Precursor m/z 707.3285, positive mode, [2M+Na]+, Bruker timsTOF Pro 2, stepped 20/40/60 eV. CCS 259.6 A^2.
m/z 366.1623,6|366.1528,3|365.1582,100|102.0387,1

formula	C18H22N4O3
fragments	365.1582 C18H22N4NaO3+
